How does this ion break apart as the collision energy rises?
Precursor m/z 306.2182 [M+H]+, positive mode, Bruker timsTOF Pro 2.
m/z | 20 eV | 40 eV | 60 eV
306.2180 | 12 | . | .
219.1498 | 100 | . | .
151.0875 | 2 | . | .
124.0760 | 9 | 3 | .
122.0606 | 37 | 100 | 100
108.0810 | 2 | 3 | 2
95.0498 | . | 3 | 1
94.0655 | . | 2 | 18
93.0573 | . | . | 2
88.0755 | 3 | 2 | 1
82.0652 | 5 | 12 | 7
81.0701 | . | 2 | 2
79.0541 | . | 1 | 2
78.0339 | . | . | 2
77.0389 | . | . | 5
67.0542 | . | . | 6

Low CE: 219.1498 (C13H19N2O+) most intense. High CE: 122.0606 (C7H8NO+) most intense.
{"fragments": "219.1498 C13H19N2O+, 122.0606 C7H8NO+, 94.0655 C6H8N+, 82.0652 C5H8N+", "formula": "C17H27N3O2", "smiles": "C1CN(C(=O)c2ccc(C)n2C)CCC1(C)N1CCOCC1"}
